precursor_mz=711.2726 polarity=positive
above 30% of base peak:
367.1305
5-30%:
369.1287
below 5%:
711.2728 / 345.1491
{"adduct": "[2M+Na]+", "formula": "C15H24N2O5S", "instrument": "Bruker timsTOF Pro 2", "collision_energy": "stepped 20/40/60 eV", "ccs": "250.7"}
